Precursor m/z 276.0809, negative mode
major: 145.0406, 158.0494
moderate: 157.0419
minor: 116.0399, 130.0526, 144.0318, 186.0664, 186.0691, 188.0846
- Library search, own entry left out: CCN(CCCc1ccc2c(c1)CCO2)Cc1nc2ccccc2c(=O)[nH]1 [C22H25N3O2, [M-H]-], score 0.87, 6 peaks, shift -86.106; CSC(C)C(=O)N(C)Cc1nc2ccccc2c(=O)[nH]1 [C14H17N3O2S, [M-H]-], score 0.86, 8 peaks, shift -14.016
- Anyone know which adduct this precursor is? [M-H]-
- What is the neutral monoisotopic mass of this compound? 277.0885
- Which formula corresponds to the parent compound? C13H15N3O2S
- Precursor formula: C13H14N3O2S-
- Main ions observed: 145.0406 C8H5N2O-
- Annotation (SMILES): CSCC(=O)N(C)Cc1nc2ccccc2c(=O)[nH]1
- MS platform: Bruker timsTOF Pro 2
- Energy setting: 60 eV
- CCS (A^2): 164.4
